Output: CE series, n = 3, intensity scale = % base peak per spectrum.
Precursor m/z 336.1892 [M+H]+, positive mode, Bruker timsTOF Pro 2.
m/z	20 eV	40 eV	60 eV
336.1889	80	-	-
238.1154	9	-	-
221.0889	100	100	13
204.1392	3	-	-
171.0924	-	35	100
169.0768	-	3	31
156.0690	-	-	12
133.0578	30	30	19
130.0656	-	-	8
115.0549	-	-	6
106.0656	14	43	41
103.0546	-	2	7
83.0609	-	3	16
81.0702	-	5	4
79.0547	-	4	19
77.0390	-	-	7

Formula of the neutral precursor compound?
C18H23F2N3O
2D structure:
CC(C)CCC(=O)NC(Cc1nccn1C(F)F)c1ccccc1
What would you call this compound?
N-{2-[1-(difluoromethyl)-1H-imidazol-2-yl]-1-phenylethyl}-4-methylpentanamide
